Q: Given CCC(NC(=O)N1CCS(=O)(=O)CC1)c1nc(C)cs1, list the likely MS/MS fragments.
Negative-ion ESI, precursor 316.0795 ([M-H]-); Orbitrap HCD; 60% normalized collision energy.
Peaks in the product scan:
dominant (30-100%)	63.962	98.007
intermediate (5-30%)	41.998	52.019	64.970	78.985
minor (0-5%)	70.996	134.028
